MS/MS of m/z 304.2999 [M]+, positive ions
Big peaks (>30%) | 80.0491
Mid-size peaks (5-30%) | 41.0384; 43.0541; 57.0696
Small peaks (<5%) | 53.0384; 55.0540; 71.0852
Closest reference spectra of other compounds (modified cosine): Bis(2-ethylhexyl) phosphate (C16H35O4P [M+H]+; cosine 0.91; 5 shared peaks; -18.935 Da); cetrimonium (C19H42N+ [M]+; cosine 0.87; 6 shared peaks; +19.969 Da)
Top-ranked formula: C21H38N+
Which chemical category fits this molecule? Pyridines and derivatives / Pyridinium derivatives
Give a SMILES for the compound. C(CCCCCCCCCCCCCC)C[n+]1ccccc1
Substance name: Cetylpyridinium
Instrument: Orbitrap ID-X
Collision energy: 60% (normalized)
